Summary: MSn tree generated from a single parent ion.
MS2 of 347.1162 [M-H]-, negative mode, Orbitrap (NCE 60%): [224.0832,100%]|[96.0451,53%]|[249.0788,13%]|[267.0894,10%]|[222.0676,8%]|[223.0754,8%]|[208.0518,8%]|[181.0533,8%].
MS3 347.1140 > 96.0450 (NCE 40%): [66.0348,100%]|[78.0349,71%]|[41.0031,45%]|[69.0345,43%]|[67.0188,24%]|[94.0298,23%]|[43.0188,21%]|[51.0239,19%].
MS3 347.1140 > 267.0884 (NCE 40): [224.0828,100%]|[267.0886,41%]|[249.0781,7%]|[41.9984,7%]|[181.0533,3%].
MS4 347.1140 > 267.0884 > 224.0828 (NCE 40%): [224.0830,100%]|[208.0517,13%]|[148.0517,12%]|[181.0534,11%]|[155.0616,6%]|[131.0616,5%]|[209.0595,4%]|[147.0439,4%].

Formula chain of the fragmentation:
C19H15N4O3- -(C14H9N3O2)-> C5H6NO-
C19H15N4O3- -(C5H4O)-> C14H11N4O2- -(CHNO)-> C13H10N3O-
formula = C19H16N4O3
smiles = Cc1nn(-c2ccccc2)c2[nH]cc(C(=O)NCc3ccco3)c(=O)c12
